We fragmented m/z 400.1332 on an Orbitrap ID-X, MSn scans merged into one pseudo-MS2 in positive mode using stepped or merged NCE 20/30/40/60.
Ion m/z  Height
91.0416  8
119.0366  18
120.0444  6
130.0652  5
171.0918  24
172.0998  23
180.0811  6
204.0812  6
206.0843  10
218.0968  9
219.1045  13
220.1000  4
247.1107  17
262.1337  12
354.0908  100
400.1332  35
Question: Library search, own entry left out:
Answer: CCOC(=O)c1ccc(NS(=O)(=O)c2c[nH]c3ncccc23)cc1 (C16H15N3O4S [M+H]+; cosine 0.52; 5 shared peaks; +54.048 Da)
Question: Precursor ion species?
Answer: [M+H]+
Question: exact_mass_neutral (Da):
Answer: 399.1253
Question: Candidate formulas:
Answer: C20H21N3O4S (+1.6 ppm), C18H18FN7OS (-4.6 ppm), C12H17F4N7O4 (-4.7 ppm); 76 CHNOPSFCl formulas within 5 ppm
Question: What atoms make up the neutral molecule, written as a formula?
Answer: C20H21N3O4S
Question: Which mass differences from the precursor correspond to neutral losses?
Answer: C2H6O (ethanol) to 354.0908
Question: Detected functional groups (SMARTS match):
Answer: ester; aniline nitrogen; sulfonamide; benzene ring; pyrazole
Question: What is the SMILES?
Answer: CCOC(=O)c1cccc(NS(=O)(=O)c2cc(-c3cc(C)[nH]n3)ccc2C)c1
Question: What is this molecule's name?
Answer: ETHYL 3-[2-METHYL-5-(3-METHYL-1H-PYRAZOL-5-YL)BENZENESULFONAMIDO]BENZOATE
